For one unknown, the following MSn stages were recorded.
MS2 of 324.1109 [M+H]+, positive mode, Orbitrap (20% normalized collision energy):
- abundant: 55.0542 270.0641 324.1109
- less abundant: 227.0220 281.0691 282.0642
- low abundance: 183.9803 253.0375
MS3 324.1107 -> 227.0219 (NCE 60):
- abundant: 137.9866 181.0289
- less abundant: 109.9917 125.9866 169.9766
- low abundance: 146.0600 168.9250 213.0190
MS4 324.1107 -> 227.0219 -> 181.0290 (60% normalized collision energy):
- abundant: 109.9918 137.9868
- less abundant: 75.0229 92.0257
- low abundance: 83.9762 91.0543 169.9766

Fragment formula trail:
C15H19ClN3O3+ -(C6H11N)-> C9H8ClN2O3+ -(NO2)-> C9H8ClNO+
Formula	C15H18ClN3O3
Smiles	C1CC1CN1CCN(C(=O)c2ccc([N+](=O)[O-])cc2Cl)CC1
